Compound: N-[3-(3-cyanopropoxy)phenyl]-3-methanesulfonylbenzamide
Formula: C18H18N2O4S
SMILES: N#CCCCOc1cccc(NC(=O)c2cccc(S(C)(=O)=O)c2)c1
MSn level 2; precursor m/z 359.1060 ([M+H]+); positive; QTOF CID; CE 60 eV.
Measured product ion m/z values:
65.0387[22]
77.0390[39]
78.0468[31]
79.0545[31]
91.0542[23]
105.0340[25]
106.0415[24]
107.0494[41]
109.0112[36]
109.0285[16]
155.0165[72]
183.0117[100]
CCS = 188.2
